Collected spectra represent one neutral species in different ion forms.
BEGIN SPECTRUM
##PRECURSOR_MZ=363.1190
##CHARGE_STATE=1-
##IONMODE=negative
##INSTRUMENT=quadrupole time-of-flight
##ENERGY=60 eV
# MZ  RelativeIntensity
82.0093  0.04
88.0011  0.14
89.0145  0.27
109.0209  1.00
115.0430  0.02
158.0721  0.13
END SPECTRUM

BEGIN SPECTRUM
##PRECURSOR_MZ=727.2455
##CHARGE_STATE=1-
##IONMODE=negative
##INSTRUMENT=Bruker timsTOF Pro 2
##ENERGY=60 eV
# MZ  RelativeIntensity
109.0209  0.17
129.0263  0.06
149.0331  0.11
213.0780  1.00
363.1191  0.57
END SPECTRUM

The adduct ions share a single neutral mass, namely 364.1263 from 363.1190 as [M-H]-, 364.1264 from 727.2455 as [2M-H]-.
formula: C16H15F3N6O
fragments: from the [M-H]- precursor, 158.0721 C9H8N3-; 109.0209 C5H2FN2-; 89.0145 C5HN2-
smiles: c1(-c2n[nH]c(CCNC(=O)c3nn(C)cc3C(F)(F)F)n2)ccccc1
